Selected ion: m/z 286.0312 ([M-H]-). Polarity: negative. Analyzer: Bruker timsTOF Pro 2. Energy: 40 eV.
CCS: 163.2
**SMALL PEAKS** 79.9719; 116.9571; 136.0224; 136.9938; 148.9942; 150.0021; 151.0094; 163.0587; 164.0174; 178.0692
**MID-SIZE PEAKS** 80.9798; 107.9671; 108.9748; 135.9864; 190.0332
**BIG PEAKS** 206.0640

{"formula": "C12H14ClNO3S", "smiles": "c1cc(C(=O)N2CCCC(C)C2C(=O)O)sc1Cl"}
